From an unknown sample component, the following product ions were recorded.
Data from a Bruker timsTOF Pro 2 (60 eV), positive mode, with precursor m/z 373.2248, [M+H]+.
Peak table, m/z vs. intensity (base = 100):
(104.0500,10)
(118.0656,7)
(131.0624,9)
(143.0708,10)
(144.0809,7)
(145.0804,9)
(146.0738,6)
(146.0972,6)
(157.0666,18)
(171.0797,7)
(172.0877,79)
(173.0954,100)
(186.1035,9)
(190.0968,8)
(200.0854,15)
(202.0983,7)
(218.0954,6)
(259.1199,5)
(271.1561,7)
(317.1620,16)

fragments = 317.1620 C16H21N4O3+, 186.1035 C11H12N3+, 172.0877 C10H10N3+
neutral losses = C4H8 (butene) to 317.1620
formula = C20H28N4O3
groups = amide; alcohol; pyridine; pyrrolidine; pyrazole
smiles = Cc1nn(C(C)(C)C)c2nc(C3CC3)cc(C(=O)N3CC(O)CC3CO)c12
